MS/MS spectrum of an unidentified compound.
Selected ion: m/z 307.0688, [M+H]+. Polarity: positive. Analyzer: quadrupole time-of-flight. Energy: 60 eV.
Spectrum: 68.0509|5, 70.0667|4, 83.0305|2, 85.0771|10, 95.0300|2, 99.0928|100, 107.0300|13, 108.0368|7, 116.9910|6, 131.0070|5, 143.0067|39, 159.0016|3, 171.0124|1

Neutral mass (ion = [M+H]+): 307.0688 - 1.0073 = 306.0615 Da.
77 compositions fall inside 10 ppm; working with C12H16ClFN2O2S (+3.3 ppm; RDBE 5).
Assign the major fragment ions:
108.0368 C7H5F+, loss of C5H12ClN2O2S
107.0300 C7H4F+, loss of C5H13ClN2O2S
99.0928 C5H11N2+, loss of C7H6ClFO2S
85.0771 C4H9N2+, loss of C8H8ClFO2S
68.0509 C4H6N+, loss of C8H11ClFNO2S
Bond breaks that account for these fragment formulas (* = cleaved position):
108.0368 *c1cc(C)c(F)cc1*
107.0300 *c1cc(C)c(F)cc1*
99.0928 *N1CCCNCC1
The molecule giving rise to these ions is Cc1cc(S(=O)(=O)N2CCCNCC2)c(Cl)cc1F (C12H16ClFN2O2S).
